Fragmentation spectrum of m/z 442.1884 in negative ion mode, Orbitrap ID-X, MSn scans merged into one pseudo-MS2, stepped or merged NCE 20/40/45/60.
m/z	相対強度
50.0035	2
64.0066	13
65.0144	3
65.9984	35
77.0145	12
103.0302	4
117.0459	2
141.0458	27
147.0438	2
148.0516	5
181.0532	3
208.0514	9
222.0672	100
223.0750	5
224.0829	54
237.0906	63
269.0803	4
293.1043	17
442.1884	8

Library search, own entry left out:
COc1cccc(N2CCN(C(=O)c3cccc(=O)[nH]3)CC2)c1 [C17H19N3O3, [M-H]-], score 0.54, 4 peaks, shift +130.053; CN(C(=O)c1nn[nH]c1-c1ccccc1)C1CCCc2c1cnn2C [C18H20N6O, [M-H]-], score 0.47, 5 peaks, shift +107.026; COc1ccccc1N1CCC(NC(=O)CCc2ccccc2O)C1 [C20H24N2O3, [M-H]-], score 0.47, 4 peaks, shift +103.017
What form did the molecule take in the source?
[M-H]-
Formula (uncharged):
C25H25N5O3
Elemental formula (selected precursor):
C25H24N5O3-
Anyone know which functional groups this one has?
amide, methoxy, aniline nitrogen, benzene ring, pyridine, piperazine, pyrazole
Structure, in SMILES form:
COc1ccccc1N1CCN(C(=O)c2c[nH]c3c(c(C)nn3-c3ccccc3)c2=O)CC1
